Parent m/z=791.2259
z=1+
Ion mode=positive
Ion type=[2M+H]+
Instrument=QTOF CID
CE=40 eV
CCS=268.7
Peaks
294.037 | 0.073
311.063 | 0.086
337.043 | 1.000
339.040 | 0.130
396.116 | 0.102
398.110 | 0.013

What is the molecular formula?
C16H21N5O3S2
Can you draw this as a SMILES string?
CCOc1ccccc1Nc1nnc(SCC(=O)NC(=O)NC(C)C)s1
